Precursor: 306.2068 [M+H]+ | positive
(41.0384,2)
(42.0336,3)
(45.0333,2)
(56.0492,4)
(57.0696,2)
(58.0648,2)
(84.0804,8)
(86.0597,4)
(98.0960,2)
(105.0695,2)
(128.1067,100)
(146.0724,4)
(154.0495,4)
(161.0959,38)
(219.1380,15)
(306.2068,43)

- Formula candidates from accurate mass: C11H27N7OS (-0.8 ppm), C18H27NO3 (+1.4 ppm), C16H29F2NS (+2.1 ppm), C15H28FNO4 (-2.3 ppm), C13H28ClN5O (+4.2 ppm); 6 CHNOPSFCl formulas within 5 ppm
- From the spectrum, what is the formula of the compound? C18H27NO3
- Deduce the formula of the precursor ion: C18H28NO3+
- For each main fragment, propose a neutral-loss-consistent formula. 219.1380 C14H19O2+; 161.0959 C11H13O+; 154.0495 C7H8NO3+; 146.0724 C10H10O+; 128.1067 C7H14NO+; 86.0597 C4H8NO+; 84.0804 C5H10N+; 56.0492 C3H6N+
- Enter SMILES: N1(CC(C)OC(=O)c2ccc(C(C)(C)C)cc2)CCOCC1
- Which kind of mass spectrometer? Orbitrap ID-X
- Which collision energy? NCE 20/30/60 merged
